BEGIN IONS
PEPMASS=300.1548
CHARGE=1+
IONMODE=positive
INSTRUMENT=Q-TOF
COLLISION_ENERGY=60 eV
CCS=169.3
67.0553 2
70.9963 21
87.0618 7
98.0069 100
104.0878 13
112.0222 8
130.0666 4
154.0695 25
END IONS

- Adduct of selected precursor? [M+H]+
- Exact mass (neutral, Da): 299.1468
- Formula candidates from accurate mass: C14H22FN3OS (+2.5 ppm), C12H24F2NO3P (+4.5 ppm), C11H20F3N3O3 (+6.2 ppm), C11H26NO6P (-7.5 ppm), C9H25N5O2S2 (+8.5 ppm); 26 CHNOPSFCl formulas within 10 ppm
- What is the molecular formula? C14H22FN3OS
- Compound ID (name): N-[(2-tert-butyl-1,3-thiazol-4-yl)methyl]-2-(fluoromethyl)pyrrolidine-1-carboxamide
- Identify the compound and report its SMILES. CC(C)(C)c1nc(CNC(=O)N2CCCC2CF)cs1
